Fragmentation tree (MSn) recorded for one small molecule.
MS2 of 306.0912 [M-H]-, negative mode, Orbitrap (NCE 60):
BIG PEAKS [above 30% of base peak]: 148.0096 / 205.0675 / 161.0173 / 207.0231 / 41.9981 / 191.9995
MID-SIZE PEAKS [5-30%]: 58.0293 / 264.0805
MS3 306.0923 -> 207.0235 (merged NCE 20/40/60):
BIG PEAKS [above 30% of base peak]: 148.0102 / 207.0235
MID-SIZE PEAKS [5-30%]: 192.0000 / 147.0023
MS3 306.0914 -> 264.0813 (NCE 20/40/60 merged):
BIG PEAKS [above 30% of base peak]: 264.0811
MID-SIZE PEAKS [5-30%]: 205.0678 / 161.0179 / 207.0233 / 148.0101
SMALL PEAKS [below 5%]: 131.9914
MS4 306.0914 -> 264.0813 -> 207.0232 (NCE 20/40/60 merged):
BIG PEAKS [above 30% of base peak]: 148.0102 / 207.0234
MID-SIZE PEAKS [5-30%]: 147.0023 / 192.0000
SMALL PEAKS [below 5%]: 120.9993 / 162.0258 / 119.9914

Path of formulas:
C14H16N3O3S- -(C5H9NO)-> C9H7N2O2S-
C14H16N3O3S- -(C2H2O)-> C12H14N3O2S- -(C3H7N)-> C9H7N2O2S-
1. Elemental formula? C14H17N3O3S
2. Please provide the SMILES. COC(=O)c1cnc(NCCCNC(C)=O)c2ccsc12
